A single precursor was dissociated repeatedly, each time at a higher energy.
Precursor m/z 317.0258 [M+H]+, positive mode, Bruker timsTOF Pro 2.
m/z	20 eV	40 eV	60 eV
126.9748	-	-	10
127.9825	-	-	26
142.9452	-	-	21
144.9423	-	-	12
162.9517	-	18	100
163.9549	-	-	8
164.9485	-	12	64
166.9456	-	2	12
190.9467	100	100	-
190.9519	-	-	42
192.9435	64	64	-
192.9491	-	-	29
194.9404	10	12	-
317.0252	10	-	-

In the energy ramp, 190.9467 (C7H2Cl2FO+) starts as the base peak and 162.9517 (C6H2Cl2F+) ends as it.
1. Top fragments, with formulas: 190.9467 C7H2Cl2FO+, 162.9517 C6H2Cl2F+, 142.9452 C6HCl2+, 127.9825 C6H2ClF+, 126.9748 C6HClF+
2. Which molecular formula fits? C13H11Cl2FN2O2
3. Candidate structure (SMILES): Cc1cc(CN(C)C(=O)c2cc(F)c(Cl)cc2Cl)no1
